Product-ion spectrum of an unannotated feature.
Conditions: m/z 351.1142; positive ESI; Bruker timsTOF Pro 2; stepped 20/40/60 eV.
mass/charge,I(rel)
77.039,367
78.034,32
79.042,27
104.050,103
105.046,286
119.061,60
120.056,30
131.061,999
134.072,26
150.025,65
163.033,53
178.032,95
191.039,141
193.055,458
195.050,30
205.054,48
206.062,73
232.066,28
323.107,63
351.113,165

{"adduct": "[M+H]+", "formula": "C16H14N8S", "smiles": "Cn1c(SCc2nnnn2-c2ccccc2)nnc1-c1ccncc1"}
